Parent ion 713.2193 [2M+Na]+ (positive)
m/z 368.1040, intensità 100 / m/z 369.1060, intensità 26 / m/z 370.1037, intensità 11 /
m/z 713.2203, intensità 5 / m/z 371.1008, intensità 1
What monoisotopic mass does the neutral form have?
345.1147
Formula:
C17H19N3O3S
MS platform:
Bruker timsTOF Pro 2
CE:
20 eV
Collision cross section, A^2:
247.8
